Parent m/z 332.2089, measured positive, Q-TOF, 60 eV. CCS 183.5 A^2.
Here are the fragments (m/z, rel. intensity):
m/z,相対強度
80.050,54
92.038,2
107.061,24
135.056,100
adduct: [M+H]+
formula: C17H25N5O2
groups: amide; lactam; tertiary amine; aniline nitrogen; pyridine; piperidine
smiles: N(C)c1ccc(C(=O)NC2CCN(C3CCN(C)C3=O)CC2)cn1
name: N-[1-(1-methyl-2-oxopyrrolidin-3-yl)piperidin-4-yl]-6-(methylamino)pyridine-3-carboxamide
